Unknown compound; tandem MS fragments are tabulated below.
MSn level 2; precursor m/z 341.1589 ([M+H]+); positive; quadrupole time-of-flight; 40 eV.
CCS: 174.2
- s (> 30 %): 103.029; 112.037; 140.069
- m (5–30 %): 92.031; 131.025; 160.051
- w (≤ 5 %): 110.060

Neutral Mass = 340.1511
Precursor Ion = C16H20F3N4O+
Fragments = 140.069 C5H9F3N+; 112.037 C3H5F3N+; 103.029 C6H3N2+
Formula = C16H19F3N4O
Rdbe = 8
Groups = amide; tertiary amine; nitrile; pyridine; pyrrolidine; trifluoromethyl
Smiles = FC(F)(F)CN(CC)CC1CCN(C(=O)c2ccc(C#N)cn2)C1
Name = 6-(3-{[ethyl(2,2,2-trifluoroethyl)amino]methyl}pyrrolidine-1-carbonyl)pyridine-3-carbonitrile
